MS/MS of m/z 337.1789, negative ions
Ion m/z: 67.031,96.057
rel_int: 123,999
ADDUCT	[M-H]-
FORMULA	C18H22N6O
SMILES	O=C(NCc1cc[nH]n1)NCc1nccn1CCCc1ccccc1
NAME	1-{[1-(3-phenylpropyl)-1H-imidazol-2-yl]methyl}-3-[(1H-pyrazol-3-yl)methyl]urea
INSTRUMENT	Bruker timsTOF Pro 2
COLLISION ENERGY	60 eV
CCS	181.6
